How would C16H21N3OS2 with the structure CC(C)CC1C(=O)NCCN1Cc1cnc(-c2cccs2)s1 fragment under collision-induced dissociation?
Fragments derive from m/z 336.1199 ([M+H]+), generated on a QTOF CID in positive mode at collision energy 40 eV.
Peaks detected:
over 30%: m/z 113.072 [C5H9N2O+] 167.994 [C7H6NS2+] 179.994 [C8H6NS2+]
5 to 30%: m/z 85.077 [C4H9N2+] 141.139 [C8H17N2+]
up to 5%: m/z 110.007 [C5H4NS+]
CCS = 182.6
